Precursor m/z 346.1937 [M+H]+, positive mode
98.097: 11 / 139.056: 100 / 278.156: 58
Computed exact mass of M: 345.1853. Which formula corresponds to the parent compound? C19H24FN3O2. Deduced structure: COc1ccc(CCC(=O)N2CCCCC2Cn2cccn2)cc1F. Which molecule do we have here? 3-(3-fluoro-4-methoxyphenyl)-1-{2-[(1H-pyrazol-1-yl)methyl]piperidin-1-yl}propan-1-one. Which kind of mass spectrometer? Bruker timsTOF Pro 2. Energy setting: 40 eV. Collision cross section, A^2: 175.2.
